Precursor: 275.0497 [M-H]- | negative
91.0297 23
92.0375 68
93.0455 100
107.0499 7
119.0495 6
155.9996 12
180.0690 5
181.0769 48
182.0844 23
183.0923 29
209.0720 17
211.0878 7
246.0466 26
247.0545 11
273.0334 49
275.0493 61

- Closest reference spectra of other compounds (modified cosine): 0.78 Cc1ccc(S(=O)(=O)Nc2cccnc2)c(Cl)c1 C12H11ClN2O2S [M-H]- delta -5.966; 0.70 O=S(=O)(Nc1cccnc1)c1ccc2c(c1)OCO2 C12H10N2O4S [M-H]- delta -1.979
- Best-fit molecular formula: C13H12N2O3S
- Precursor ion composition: C13H11N2O3S-
- Which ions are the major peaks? 246.0466 C12H10N2O2S-; 93.0455 C5H5N2-; 91.0297 C5H3N2-
- Annotated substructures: sulfonamide, benzene ring, pyridine
- Resolved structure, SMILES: O=S(=O)(Nc1cccnc1)c1ccc2c(c1)COC2
- Name: N-(pyridin-3-yl)-1,3-dihydro-2-benzofuran-5-sulfonamide
- MS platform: Bruker timsTOF Pro 2
- CE: 40 eV
- CCS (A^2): 161.9
